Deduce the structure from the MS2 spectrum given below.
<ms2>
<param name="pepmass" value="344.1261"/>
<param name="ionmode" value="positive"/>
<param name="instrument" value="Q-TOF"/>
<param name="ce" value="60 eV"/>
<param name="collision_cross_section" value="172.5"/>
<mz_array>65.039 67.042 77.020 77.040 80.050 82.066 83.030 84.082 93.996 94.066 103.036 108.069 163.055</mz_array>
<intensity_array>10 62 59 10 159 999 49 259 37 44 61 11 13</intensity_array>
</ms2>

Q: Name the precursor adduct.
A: [M+H]+
Q: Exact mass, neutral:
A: 343.1177
Q: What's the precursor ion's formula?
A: C12H21F3N3O3S+
Q: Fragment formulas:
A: 84.082 C5H10N+; 82.066 C5H8N+; 67.042 C4H5N+
Q: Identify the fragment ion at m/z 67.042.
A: C4H5N+
Q: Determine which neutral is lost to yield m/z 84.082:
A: C7H11F3N2O3S
Q: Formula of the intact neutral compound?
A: C12H20F3N3O3S
Q: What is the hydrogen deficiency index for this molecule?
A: 3
Q: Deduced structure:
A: CNS(=O)(=O)N1CCC(C(=O)NC(C2CC2)C(F)(F)F)CC1
